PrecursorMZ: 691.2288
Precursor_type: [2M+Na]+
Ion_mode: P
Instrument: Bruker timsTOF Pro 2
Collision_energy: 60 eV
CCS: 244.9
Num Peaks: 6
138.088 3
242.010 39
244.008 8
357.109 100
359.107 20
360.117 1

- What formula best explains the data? C16H19ClN4O2
- Give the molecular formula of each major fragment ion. 357.109 C16H19ClN4NaO2+
- What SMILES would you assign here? N1(C(=O)Nc2ccn(-c3ccccc3Cl)n2)CCCOCC1C
